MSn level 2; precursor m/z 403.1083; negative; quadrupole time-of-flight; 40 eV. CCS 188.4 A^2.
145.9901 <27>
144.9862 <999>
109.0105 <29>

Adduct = [M+HCOO]-
Candidate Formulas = C16H20ClFN2O4 (+1.5 ppm), C17H21ClF2N2S (+5.3 ppm), C9H14F4N8O3 (-6.7 ppm); 102 CHNOPSFCl formulas within 10 ppm
Formula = C16H20ClFN2O4
Precursor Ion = C17H21ClFN2O6-
Smiles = CNC(=O)C1(COC)CCCN1C(=O)COc1ccc(F)cc1Cl
